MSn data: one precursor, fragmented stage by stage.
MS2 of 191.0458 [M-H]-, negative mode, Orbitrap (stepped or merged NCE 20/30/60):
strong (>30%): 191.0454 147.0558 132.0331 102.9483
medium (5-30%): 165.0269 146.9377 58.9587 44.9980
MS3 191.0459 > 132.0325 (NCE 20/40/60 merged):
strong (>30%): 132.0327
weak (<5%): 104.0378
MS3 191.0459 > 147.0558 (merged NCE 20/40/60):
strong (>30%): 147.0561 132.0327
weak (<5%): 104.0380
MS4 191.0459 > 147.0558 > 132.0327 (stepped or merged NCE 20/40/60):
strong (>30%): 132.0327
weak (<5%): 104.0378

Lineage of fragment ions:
C9H7N2O3- -(C2H3O2)-> C7H4N2O-
C9H7N2O3- -(CO2)-> C8H7N2O- -(CH3)-> C7H4N2O-
1. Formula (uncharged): C9H8N2O3
2. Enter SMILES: Cn1c(=O)[nH]c2ccc(C(=O)O)cc21
